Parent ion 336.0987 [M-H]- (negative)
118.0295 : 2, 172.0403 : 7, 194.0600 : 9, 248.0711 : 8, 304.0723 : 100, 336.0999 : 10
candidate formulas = C18H15N3O4 (-0.8 ppm), C8H16ClF4N7O (+5.6 ppm), C13H21FNO6P (-9.1 ppm); 71 CHNOPSFCl formulas within 10 ppm
formula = C18H15N3O4
precursor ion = C18H14N3O4-
neutral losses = CH4O (methanol) to 304.0723
smiles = COC(=O)c1n[nH]cc1NC(=O)c1ccc(Oc2ccccc2)cc1
instrument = Bruker timsTOF Pro 2
collision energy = stepped 20/40/60 eV
ccs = 201.8
